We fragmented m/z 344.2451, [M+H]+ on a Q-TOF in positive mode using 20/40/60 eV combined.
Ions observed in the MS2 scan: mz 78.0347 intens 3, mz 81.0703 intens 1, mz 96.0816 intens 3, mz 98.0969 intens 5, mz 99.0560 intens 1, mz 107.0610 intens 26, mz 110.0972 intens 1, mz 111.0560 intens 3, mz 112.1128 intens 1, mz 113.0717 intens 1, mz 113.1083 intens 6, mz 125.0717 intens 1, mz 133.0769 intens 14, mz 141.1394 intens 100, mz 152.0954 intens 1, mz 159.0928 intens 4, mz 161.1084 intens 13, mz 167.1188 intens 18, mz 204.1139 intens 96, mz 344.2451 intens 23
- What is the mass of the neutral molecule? 343.2372
- Precursor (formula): C19H30N5O+
- What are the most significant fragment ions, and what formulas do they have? 204.1139 C11H14N3O+; 167.1188 C9H15N2O+; 141.1394 C8H17N2+; 133.0769 C8H9N2+; 107.0610 C6H7N2+
- The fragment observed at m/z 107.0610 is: C6H7N2+
- Which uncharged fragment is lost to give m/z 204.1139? C8H16N2
- State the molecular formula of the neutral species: C19H29N5O
- Note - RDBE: 8
- Substructure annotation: tertiary amine; aniline nitrogen; urea; pyridine; piperidine; pyrrolidine
- Proposed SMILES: C1CN(C(=O)NC2CCN(c3ccccn3)CC2)CC2CCC1N2C
